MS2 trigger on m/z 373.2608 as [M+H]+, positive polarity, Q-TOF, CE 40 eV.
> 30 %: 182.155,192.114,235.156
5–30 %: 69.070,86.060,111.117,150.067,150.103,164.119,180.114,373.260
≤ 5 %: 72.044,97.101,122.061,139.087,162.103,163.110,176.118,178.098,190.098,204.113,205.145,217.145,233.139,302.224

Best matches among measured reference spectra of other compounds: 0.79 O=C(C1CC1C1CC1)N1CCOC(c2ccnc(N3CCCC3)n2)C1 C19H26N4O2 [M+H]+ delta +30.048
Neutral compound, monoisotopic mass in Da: 372.2525
Formula: C21H32N4O2
What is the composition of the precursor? C21H33N4O2+
Top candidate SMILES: O=C(CC1CCCCCC1)N1CCOC(c2ccnc(N3CCCC3)n2)C1
